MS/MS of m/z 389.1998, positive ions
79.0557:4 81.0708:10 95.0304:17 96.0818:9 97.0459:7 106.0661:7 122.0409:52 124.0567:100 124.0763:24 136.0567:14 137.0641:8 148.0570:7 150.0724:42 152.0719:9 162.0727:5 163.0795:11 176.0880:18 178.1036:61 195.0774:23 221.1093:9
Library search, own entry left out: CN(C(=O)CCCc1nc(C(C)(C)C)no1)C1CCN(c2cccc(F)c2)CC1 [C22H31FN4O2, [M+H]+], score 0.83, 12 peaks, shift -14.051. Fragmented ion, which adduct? [M+H]+. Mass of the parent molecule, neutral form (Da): 388.1911. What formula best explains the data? C20H25FN4O3. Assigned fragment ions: 195.0774 C9H11N2O3+; 178.1036 C11H13FN+; 150.0724 C9H9FN+; 124.0567 C7H7FN+; 122.0409 C7H5FN+. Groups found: imide, aniline nitrogen, urea, benzene ring, piperidine, pyrrolidine, aryl fluoride. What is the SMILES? O=C(NC1CCN(c2ccc(F)cc2)CC1)N1CC2(C)C(=O)NC(=O)C2(C)C1. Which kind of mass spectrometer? Bruker timsTOF Pro 2. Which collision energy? 60 eV. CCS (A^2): 193.2.
